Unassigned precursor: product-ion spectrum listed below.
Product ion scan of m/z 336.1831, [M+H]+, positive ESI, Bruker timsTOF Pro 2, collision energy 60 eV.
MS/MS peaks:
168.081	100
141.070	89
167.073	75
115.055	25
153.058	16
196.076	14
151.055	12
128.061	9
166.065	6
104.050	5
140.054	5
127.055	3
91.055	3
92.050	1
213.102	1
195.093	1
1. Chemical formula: C19H21N5O
2. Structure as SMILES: Cc1nc(-c2ccccc2)ccc1C(=O)NC(C)C(C)n1cncn1
